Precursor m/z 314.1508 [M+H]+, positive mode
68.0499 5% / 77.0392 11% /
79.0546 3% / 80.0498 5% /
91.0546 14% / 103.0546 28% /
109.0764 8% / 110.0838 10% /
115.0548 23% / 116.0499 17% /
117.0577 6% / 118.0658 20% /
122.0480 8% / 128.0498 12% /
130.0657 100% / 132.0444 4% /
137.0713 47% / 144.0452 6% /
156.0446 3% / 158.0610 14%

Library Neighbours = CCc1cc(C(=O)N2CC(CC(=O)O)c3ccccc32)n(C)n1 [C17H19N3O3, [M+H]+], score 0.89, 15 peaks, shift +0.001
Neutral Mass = 313.1426
Formula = C17H19N3O3
Precursor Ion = C17H20N3O3+
Groups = carboxylic acid, amide, benzene ring, pyrazole
Smiles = Cn1nc(C)c(C(=O)N2CC(CC(=O)O)c3ccccc32)c1C
Instrument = Bruker timsTOF Pro 2
Collision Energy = 60 eV
Ccs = 174.5
